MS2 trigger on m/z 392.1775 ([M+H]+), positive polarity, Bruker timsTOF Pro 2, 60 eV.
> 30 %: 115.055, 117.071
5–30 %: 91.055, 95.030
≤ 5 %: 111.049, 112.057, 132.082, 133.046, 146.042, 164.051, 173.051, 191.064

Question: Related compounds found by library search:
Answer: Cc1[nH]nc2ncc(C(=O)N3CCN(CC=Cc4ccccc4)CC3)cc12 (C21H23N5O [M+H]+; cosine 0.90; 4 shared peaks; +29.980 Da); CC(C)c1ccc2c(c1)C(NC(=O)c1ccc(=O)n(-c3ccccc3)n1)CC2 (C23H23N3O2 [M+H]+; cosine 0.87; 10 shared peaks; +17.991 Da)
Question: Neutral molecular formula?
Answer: C23H22FN3O2
Question: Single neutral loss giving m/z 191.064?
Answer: C13H15NO
Question: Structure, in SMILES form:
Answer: c1(C(=O)N(CCC)C2CCc3ccccc32)ccc(=O)n(-c2ccc(F)cc2)n1
